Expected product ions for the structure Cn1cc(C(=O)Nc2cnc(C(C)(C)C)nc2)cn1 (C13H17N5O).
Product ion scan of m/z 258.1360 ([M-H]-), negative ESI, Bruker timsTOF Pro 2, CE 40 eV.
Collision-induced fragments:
81.046: 11 C4H5N2- / 134.072: 10 C7H8N3- / 135.080: 38 / 150.104: 100 C8H12N3- / 242.105: 5 C12H12N5O-
Ion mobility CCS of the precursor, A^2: 169.9
